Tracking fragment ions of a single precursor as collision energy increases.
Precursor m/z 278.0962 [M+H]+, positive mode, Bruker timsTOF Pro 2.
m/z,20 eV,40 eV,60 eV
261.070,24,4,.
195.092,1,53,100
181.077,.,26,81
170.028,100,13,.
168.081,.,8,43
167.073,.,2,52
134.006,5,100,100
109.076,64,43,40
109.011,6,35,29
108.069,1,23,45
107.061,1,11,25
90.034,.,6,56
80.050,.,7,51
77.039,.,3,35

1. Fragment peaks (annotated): 261.070 C13H13N2O2S+; 170.028 C7H8NO2S+; 109.076 C6H9N2+; 109.011 C6H5S+; 108.069 C6H8N2+; 107.061 C6H7N2+; 90.034 C6H4N+; 80.050 C5H6N+
2. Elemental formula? C13H15N3O2S
3. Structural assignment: Cc1ccncc1NS(=O)(=O)c1ccccc1CN
4. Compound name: 2-(aminomethyl)-N-(4-methylpyridin-3-yl)benzene-1-sulfonamide
